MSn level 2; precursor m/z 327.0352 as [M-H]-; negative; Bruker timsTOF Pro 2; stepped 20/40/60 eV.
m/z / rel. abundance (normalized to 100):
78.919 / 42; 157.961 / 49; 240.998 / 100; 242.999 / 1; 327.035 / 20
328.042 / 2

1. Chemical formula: C13H17BrN2O3
2. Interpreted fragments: 240.998 C9H10BrN2O-, 157.961 C5H5BrN-, 78.919 Br-
3. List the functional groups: carboxylic acid, amide, aryl bromide
4. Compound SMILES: CC(CN(C(=O)c1cc(Br)cn1C)C1CC1)C(=O)O
